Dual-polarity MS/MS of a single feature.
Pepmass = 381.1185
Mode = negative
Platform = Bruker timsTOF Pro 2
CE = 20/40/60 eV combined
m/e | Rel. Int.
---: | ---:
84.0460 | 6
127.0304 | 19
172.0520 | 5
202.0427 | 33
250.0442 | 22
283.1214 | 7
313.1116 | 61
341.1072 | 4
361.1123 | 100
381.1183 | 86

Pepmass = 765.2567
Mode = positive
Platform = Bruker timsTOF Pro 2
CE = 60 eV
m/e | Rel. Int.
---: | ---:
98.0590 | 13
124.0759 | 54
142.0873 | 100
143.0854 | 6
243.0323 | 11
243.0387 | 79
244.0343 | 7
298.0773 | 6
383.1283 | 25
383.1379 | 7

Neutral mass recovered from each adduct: 382.1258 from 381.1185 as [M-H]-; 382.1247 from 765.2567 as [2M+H]+.
Determine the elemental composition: C17H17F3N4O3
Main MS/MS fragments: from the [2M+H]+ precursor, 124.0759 C7H10NO+, 98.0590 C5H8NO+
Assigned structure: O=C(c1ccc2[nH]c(=O)n(CC(F)(F)F)c2c1)N1CC(N2CCCC2=O)C1
Compound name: 6-[3-(2-oxopyrrolidin-1-yl)azetidine-1-carbonyl]-1-(2,2,2-trifluoroethyl)-2,3-dihydro-1H-1,3-benzodiazol-2-one
